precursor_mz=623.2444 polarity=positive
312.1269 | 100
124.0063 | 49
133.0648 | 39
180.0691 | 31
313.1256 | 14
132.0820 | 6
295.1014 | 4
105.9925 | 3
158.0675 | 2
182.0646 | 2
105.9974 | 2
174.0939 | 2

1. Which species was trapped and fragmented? [2M+H]+
2. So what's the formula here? C15H21NO4S
3. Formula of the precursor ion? C30H43N2O8S2+
4. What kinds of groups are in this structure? amide; sulfone; alcohol; benzene ring
5. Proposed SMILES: CC(C)(C)S(=O)(=O)CC(=O)NC1c2ccccc2CC1O
6. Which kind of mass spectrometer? Bruker timsTOF Pro 2
7. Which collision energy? stepped 20/40/60 eV
8. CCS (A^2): 236.4
